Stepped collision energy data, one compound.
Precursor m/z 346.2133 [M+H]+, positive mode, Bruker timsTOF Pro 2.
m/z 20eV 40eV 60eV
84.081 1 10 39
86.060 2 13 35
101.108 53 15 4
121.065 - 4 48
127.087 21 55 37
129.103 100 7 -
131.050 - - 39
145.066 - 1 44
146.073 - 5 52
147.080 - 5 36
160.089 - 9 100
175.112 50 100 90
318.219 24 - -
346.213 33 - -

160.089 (C9H10N3+) becomes the base peak at high energy, while 129.103 (C6H13N2O+) holds that role at low energy.
Formula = C19H27N3O3
Smiles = N1(C(=O)NCC2CCCc3cc(OC)ccc32)CCCNC(=O)C1C
Name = N-[(6-methoxy-1,2,3,4-tetrahydronaphthalen-1-yl)methyl]-2-methyl-3-oxo-1,4-diazepane-1-carboxamide
